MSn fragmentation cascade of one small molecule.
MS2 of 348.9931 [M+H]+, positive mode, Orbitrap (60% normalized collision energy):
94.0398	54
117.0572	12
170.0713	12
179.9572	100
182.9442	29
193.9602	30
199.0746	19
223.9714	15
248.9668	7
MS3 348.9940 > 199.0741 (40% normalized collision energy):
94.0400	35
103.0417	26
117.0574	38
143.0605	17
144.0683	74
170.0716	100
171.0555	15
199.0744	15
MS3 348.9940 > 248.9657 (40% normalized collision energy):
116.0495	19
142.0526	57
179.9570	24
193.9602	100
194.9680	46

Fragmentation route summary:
C13H10BrN4O3+ -(C2HBrNO2)-> C11H9N3O+
C13H10BrN4O3+ -(C3H4N2O2)-> C10H6BrN2O+
Deduce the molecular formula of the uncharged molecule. C13H9BrN4O3
Annotated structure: c1cc(-c2cnc(C=NN3CC(=O)NC3=O)o2)ccc1Br
What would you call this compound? Azumolene
